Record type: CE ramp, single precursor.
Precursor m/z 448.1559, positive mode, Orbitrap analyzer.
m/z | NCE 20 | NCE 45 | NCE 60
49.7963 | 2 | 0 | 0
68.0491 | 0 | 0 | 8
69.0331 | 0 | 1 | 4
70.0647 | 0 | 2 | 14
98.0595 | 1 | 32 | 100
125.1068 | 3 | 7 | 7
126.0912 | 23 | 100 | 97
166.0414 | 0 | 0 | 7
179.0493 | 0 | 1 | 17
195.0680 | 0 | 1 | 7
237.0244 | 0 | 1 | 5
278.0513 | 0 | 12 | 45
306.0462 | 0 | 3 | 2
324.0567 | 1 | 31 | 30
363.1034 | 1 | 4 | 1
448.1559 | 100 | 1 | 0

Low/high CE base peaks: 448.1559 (C21H27ClN5O2S+) / 98.0595 (C5H8NO+).
Adduct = [M+H]+
Fragments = 278.0513 C13H13ClN3S+, 126.0912 C7H12NO+, 98.0595 C5H8NO+, 70.0647 C4H8N+
Formula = C21H26ClN5O2S
Smiles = O=C(NCCCN1CCCC1=O)c1csc(N2CCN(c3ccc(Cl)cc3)CC2)n1
